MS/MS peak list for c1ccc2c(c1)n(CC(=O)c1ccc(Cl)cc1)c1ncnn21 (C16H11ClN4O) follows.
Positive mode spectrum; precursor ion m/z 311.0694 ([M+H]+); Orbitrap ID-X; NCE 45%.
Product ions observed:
125.0151:70 138.9943:71 153.0100:10 158.0585:56 171.0664:100 172.0743:8 266.0478:9 311.0692:79
